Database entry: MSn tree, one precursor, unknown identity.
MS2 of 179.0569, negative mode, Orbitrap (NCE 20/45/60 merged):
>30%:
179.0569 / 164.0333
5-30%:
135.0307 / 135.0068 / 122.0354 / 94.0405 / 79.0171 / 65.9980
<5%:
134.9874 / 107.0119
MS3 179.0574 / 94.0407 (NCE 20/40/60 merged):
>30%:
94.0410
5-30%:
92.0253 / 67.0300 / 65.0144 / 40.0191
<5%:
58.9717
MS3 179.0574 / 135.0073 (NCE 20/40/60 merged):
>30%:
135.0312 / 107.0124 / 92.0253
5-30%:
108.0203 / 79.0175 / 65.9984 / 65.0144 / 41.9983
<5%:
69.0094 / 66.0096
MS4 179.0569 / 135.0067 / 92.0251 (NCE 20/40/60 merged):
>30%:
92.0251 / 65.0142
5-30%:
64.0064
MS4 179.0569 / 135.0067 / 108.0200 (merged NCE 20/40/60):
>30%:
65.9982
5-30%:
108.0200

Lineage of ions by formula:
C7H7N4O2-, minus C2H6N gives C5HN3O2-
{"adduct": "[M-H]-", "formula": "C7H8N4O2", "class": "Imidazopyrimidines / Purines and purine derivatives", "name": "theophylline", "smiles": "Cn1c(=O)c2[nH]cnc2n(C)c1=O", "reported_from": "Paullinia cupana, Ilex paraguariensis and others"}
